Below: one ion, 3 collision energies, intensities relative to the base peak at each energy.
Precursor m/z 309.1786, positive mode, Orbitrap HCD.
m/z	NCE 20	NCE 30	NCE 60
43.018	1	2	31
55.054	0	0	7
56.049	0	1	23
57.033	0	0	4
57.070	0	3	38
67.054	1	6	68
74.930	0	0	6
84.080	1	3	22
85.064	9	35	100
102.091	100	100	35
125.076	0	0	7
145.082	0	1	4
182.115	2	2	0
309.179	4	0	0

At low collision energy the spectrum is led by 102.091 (C5H12NO+); at high energy, 85.064 (C5H9O+) takes over.
1. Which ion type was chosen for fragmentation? [M+H]+
2. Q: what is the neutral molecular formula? C14H23F3N2O2
3. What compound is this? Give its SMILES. O=C(NCC1CCCC(C(F)(F)F)C1)NCC1CCCO1
